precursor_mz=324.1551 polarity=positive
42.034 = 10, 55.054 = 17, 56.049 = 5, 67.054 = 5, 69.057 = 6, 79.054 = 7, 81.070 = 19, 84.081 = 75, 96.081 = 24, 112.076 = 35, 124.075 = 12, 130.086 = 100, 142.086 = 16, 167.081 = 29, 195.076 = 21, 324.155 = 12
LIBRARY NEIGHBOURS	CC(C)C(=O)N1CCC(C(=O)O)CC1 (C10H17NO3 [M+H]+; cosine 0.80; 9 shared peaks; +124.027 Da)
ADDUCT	[M+H]+
NEUTRAL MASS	323.1481
FORMULA	C15H21N3O5
GROUPS	carboxylic acid, amide, imide, urea, pyrrolidine
SMILES	O=C1NC(=O)NC12CCC(C(=O)N1CCC(C)(C(=O)O)C1)CC2
INSTRUMENT	Orbitrap ID-X, MSn scans merged into one pseudo-MS2
COLLISION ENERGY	merged NCE 20/30/40/60
